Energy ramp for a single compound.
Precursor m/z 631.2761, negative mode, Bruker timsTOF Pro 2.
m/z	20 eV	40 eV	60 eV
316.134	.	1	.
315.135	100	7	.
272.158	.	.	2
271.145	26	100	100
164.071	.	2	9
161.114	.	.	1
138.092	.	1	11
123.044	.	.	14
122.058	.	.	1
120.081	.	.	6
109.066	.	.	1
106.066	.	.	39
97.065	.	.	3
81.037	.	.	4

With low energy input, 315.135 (C17H19N2O4-) is the prominent product ion; with high energy input, 271.145 (C16H19N2O2-) is.
1. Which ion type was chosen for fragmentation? [2M-H]-
2. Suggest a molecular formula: C17H20N2O4
3. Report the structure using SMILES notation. Cc1noc(C)c1C(C)CC(=O)Nc1ccccc1CC(=O)O
